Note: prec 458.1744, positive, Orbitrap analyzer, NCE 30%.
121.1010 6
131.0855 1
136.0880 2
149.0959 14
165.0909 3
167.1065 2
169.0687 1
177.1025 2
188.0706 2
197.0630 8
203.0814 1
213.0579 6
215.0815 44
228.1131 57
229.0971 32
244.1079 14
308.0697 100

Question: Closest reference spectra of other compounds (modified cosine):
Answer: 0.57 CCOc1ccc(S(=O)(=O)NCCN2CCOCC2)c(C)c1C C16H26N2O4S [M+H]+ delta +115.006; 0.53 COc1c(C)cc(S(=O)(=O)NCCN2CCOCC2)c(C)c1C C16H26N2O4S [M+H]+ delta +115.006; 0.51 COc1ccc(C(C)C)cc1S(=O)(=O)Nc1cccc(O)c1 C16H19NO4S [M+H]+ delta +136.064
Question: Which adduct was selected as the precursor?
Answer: [M+H]+
Question: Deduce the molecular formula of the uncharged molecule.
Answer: C23H27N3O5S
Question: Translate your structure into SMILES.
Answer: COc1ccc(-c2ccc(=O)n(CCNS(=O)(=O)c3cc(C)c(OC)c(C)c3C)n2)cc1
